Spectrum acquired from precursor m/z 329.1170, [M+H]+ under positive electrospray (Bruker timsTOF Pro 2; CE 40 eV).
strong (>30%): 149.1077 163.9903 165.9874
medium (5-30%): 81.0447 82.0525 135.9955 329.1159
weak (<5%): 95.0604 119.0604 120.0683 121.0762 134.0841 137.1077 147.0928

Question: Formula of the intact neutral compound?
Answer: C17H17ClN4O
Question: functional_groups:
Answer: amide; nitrile; benzene ring; piperidine; imidazole; aryl chloride
Question: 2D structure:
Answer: N#Cc1ccc(Cl)c(C(=O)N2CCC(Cc3ncc[nH]3)CC2)c1
